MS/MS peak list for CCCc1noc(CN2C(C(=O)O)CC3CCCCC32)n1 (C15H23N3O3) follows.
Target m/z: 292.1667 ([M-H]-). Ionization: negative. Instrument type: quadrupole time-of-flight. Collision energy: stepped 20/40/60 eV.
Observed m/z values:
5-30%: [161.107,167.118,168.101 [C9H14NO2-],177.103 [C10H13N2O-],195.113,292.168 [C15H22N3O3-]]
above 30% of base peak: [179.119 [C10H15N2O-],248.176 [C14H22N3O-]]
Collision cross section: 178.6
